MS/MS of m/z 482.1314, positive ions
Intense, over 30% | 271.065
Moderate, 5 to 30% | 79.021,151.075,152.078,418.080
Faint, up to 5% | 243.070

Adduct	[M+H]+
Candidate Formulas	C23H23N5O3S2 (-0.2 ppm), C25H18F3N3O4 (-1.7 ppm), C16H21F2N5O10 (-3.2 ppm), C16H25F5N3O4PS (+3.7 ppm), C28H20ClF4N (+4.3 ppm); 180 CHNOPSFCl formulas within 5 ppm
Formula	C23H23N5O3S2
Fragments	418.080 C21H16N5OS2+, 271.065 C13H11N4OS+, 243.070 C12H11N4S+
Groups	ester; amide; thioether; benzene ring; indole; thiophene
Smiles	CCOC(=O)c1c(NC(=O)CSc2nnc3c4ccccc4n(CC)c3n2)sc2c1CCC2
Instrument	Orbitrap ID-X
Collision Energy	30% (normalized)
